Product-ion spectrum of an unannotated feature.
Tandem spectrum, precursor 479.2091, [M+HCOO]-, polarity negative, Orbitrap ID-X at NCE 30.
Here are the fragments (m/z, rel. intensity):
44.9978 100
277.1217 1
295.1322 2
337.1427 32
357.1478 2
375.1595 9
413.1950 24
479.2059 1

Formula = C24H31FO6
Smiles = CC1(C)OC2CC3C4CCC5=CC(=O)C=CC5(C)C4(F)C(O)CC3(C)C2(C(=O)CO)O1
Name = Triamcinolone acetonide
